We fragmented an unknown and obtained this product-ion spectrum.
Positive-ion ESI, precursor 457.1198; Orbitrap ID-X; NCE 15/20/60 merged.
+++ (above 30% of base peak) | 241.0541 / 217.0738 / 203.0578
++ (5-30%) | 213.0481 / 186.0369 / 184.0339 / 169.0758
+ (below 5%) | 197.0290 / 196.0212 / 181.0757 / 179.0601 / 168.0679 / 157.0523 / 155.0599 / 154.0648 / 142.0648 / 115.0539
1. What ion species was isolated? [M+H]+
2. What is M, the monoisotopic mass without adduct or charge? 456.1135
3. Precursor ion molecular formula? C21H22ClN6O2S+
4. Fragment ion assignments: 241.0541 C12H9N4S+; 217.0738 C9H14ClN2O2+; 213.0481 C12H9N2S+; 203.0578 C8H12ClN2O2+; 157.0523 C7H10ClN2+
5. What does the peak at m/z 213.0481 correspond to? C12H9N2S+
6. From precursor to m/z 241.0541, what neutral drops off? C9H13ClN2O2
7. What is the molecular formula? C21H21ClN6O2S
8. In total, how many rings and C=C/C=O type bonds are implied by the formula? 14
9. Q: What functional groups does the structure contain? ester, methoxy, benzene ring, thiophene, imidazole, aryl chloride
10. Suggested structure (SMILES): CCCCc1nc(Cl)c(C(=O)OC)n1Cc1ccc(-c2ccccc2-c2nn[nH]n2)s1
